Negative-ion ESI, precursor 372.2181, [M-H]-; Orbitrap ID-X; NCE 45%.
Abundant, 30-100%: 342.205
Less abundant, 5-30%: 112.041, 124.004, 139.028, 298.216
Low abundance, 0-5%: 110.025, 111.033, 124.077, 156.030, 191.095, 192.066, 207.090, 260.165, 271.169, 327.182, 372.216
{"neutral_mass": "373.2253", "candidate_formulas": "C22H31NO4 (+0.2 ppm), C14H33ClFN5O3 (-0.6 ppm), C15H31N7O2S (-1.7 ppm), C17H31F4NO3 (+3.7 ppm), C12H32FN7O3S (-4.7 ppm); 18 CHNOPSFCl formulas within 5 ppm", "formula": "C22H31NO4"}
